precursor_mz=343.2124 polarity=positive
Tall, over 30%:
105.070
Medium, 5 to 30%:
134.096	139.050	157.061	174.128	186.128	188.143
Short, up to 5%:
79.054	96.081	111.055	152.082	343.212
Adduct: [M+H]+
Formula: C19H26N4O2
Fragments: 188.143 C13H18N+, 186.128 C13H16N+, 174.128 C12H16N+, 139.050 C6H7N2O2+, 134.096 C9H12N+, 111.055 C5H7N2O+, 105.070 C8H9+, 96.081 C6H10N+
Smiles: CN1N=C(C(=O)NCC2CCN(CCc3ccccc3)C2)CCC1=O
Instrument: Orbitrap ID-X
Collision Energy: NCE 45%
